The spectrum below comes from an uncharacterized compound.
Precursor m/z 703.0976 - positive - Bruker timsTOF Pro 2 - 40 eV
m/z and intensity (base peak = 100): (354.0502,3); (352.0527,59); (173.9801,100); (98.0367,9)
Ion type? [2M+H]+
Which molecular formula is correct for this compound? C13H13N5O3S2
Write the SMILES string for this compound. NC(=O)C1CN(C(=O)CSc2nnc(N)s2)c2ccccc2O1
Q: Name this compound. 4-{2-[(5-amino-1,3,4-thiadiazol-2-yl)sulfanyl]acetyl}-3,4-dihydro-2H-1,4-benzoxazine-2-carboxamide
